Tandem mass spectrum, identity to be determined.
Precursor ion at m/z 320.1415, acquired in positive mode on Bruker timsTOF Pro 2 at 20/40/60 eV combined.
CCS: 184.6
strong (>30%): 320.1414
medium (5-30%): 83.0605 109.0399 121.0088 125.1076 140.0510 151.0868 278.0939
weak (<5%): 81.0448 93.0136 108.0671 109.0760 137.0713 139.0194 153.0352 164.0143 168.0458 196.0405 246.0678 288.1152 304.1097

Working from [M+H]+: M = 320.1415 - 1.0073 = 319.1342 Da.
Mass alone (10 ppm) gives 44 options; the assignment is C16H18FN3O3, error +3.1 ppm, RDBE 9.
Fragment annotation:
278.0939 C13H13FN3O3+, loss of propene (C3H6)
151.0868 C8H11N2O+, loss of C8H8FNO2
140.0510 C7H7FNO+, loss of C9H12N2O2
109.0399 C5H5N2O+, loss of C11H14FNO2
83.0605 C4H7N2+, loss of C12H12FNO3
Everything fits methyl 2-fluoro-4-[1-methyl-3-(propan-2-yl)-1H-pyrazole-5-amido]benzoate, C16H18FN3O3, SMILES C(=O)(OC)c1ccc(NC(=O)c2cc(C(C)C)nn2C)cc1F.
